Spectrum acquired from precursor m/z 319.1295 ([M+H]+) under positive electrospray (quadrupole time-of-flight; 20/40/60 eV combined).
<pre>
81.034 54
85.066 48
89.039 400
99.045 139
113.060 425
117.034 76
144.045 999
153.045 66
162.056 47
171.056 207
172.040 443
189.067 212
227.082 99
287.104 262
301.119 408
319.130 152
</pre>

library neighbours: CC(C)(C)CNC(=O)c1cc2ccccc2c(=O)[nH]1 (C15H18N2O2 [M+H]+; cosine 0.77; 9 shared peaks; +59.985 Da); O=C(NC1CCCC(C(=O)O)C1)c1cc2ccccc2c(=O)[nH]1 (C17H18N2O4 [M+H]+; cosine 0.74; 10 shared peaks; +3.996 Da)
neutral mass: 318.1216
formula: C16H18N2O5
fragments: 301.119 C16H17N2O4+; 287.104 C15H15N2O4+; 189.067 C10H9N2O2+; 172.040 C10H6NO2+; 171.056 C10H7N2O+; 144.045 C9H6NO+; 113.060 C6H9O2+; 99.045 C5H7O2+
neutral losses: H2O (water) to 301.119, CH4O (methanol) to 287.104
smiles: COCC(C)(CC(=O)O)NC(=O)c1cc2ccccc2c(=O)[nH]1
name: 4-methoxy-3-methyl-3-[(1-oxo-1,2-dihydroisoquinolin-3-yl)formamido]butanoic acid
